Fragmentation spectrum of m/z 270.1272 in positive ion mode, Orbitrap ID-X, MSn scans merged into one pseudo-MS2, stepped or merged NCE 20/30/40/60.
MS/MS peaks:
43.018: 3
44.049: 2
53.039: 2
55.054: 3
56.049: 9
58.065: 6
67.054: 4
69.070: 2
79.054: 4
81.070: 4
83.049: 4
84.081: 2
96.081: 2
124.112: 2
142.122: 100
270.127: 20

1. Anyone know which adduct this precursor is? [M+H]+
2. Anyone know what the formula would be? C12H19N3O2S
3. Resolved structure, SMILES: CC(C(=O)Nc1nccs1)N1CCC(CO)CC1
